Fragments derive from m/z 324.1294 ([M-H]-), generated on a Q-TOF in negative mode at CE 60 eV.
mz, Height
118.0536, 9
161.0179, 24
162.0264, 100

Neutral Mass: 325.1361
Formula: C17H19N5S
Smiles: Cc1ccc2[nH]c(SCc3nnc(C4CC4)n3C3CC3)nc2c1
Name: 2-{[(4,5-dicyclopropyl-4H-1,2,4-triazol-3-yl)methyl]sulfanyl}-5-methyl-1H-1,3-benzodiazole
